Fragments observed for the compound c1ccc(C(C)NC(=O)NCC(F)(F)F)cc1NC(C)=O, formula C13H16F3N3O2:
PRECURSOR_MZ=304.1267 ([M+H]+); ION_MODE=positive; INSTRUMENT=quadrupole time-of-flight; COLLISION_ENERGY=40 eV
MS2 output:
large, 30-100%: 120.0812
medium, 5-30%: 122.0880; 144.0836; 162.0914
small, 0-5%: 94.0649; 103.0536; 120.0430; 162.0853
Ion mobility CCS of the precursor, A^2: 160.7
